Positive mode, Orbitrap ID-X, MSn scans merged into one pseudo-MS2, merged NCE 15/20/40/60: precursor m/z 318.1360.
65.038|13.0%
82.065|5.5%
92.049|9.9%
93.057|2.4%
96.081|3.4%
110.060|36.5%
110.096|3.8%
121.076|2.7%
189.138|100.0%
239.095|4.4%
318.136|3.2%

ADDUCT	[M+H]+
FORMULA	C17H20ClN3O
SMILES	Clc1cnccc1OCC1CCN(Cc2ccccn2)CC1
NAME	3-chloro-4-({1-[(pyridin-2-yl)methyl]piperidin-4-yl}methoxy)pyridine
